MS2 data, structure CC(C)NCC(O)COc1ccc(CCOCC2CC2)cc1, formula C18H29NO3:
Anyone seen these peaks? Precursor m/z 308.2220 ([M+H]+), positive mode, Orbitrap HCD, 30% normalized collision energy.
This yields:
55.0539;0.39 C4H7+
56.0491;0.29 C3H6N+
58.0648;0.09 C3H8N+
72.0803;0.76 C4H10N+
74.0596;0.51 C3H8NO+
98.0959;0.60 C6H12N+
116.1065;1.00 C6H14NO+
121.0643;0.21 C8H9O+
133.0644;0.10 C9H9O+
159.0800;0.15 C11H11O+
161.0957;0.26 C11H13O+
176.1065;0.06 C11H14NO+
177.0906;0.21 C11H13O2+
308.2220;1.00 C18H30NO3+
